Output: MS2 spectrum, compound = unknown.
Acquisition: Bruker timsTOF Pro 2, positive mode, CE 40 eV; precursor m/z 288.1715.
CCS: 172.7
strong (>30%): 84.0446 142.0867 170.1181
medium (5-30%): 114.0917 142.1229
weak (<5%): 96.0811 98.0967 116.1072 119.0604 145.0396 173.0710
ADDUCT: [M+H]+
NEUTRAL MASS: 287.1634
PRECURSOR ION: C16H22N3O2+
FRAGMENTS: 170.1181 C9H16NO2+, 142.1229 C8H16NO+, 142.0867 C7H12NO2+, 114.0917 C6H12NO+, 84.0446 C4H6NO+
FORMULA: C16H21N3O2
RDBE: 8
GROUPS: amide, benzene ring, morpholine, imidazole
SMILES: C1(C)CN(C(=O)CCn2cnc3ccccc32)CC(C)O1
